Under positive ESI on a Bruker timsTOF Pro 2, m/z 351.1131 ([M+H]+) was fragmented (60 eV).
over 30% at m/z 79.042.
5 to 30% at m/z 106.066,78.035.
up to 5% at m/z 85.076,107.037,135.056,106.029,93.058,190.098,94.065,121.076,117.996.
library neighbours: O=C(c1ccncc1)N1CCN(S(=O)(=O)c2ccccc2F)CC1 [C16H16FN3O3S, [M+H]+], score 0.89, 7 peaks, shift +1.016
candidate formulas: C15H15F5N2O2 (+1.3 ppm), C14H26Cl2F2OS (+2.5 ppm), C15H18N4O4S (+2.7 ppm), C17H16F2N2O4 (-5.7 ppm), C19H20ClFO3 (-7.6 ppm); 105 CHNOPSFCl formulas within 10 ppm
formula: C15H18N4O4S
fragments: 135.056 C7H7N2O+, 106.029 C6H4NO+, 85.076 C4H9N2+, 79.042 C5H5N+, 78.035 C5H4N+
groups: amide, sulfonamide, pyridine, piperazine
name: 1-[(3,5-dimethyl-1,2-oxazol-4-yl)sulfonyl]-4-(pyridine-4-carbonyl)piperazine
smiles: Cc1noc(C)c1S(=O)(=O)N1CCN(C(=O)c2ccncc2)CC1
